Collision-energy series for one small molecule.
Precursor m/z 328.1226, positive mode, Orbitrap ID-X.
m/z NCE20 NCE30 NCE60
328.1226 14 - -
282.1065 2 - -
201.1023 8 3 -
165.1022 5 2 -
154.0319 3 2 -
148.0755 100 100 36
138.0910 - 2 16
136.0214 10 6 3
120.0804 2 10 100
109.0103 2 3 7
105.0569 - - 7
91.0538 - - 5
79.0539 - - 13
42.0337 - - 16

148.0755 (C9H10NO+) rules the low-energy spectrum, and 120.0804 (C8H10N+) rules the high-energy one.
Determine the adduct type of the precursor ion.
[M+H]+
Peak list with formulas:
148.0755 C9H10NO+; 120.0804 C8H10N+; 79.0539 C6H7+; 42.0337 C2H4N+
What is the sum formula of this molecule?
C16H17N5OS
What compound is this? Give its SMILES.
CN(C)c1cccc(C(=O)NCc2cn(-c3ccsc3)nn2)c1
